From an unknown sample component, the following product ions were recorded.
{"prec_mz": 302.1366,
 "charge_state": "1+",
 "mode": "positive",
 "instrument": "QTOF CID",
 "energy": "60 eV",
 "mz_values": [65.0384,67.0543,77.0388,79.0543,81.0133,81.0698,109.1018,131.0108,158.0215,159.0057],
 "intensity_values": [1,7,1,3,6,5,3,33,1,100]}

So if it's [M+H]+, the molecule itself is 302.1366 - 1.0073 = 301.1293 Da.
33 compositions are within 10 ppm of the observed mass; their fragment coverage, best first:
C15H18F3NO2 +1.2 ppm, 100%
C10H16FN7O3 -1.8 ppm, 99%
C13H15N7O2 +2.0 ppm, 96%
C11H20N5O3P -3.5 ppm, 96%
C12H20ClN5O2 -4.1 ppm, 96%
Top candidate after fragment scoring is C15H18F3NO2 at +1.2 ppm with RDBE 6.
Assign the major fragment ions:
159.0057 C7H2F3O+, loss of C8H17NO
131.0108 C6H2F3+, loss of C9H17NO2
81.0698 C6H9+, loss of C9H10F3NO2
79.0543 C6H7+, loss of C9H12F3NO2
67.0543 C5H7+, loss of C10H12F3NO2
Assign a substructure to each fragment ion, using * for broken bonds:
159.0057 *C(=O)c1c(F)cc(F)cc1F
131.0108 *c1c(F)cc(F)cc1F
Confirmed: CC1(CNC(=O)c2c(F)cc(F)cc2F)CCCCC1O (C15H18F3NO2).
